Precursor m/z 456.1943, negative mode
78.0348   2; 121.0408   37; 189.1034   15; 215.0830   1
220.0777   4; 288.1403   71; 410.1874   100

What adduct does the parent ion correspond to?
[M+HCOO]-
Exact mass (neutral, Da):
411.1958
Formulas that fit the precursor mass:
C23H26FN3O3 (+0.7 ppm), C21H28F3N3S (+1.2 ppm), C31H25N (-6.3 ppm), C12H26FN9O6 (-7.1 ppm), C19H22FN9O (+7.2 ppm); 93 CHNOPSFCl formulas within 10 ppm
Molecular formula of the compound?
C23H26FN3O3
What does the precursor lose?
CH2O2 (formic acid from the adduct) to 410.1874
Structural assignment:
C1COCCC1(NC(=O)C1CCN(C(=O)c2cccnc2)CC1)c1ccc(F)cc1
Instrument:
Bruker timsTOF Pro 2
Which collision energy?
40 eV
Collision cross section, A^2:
211.0
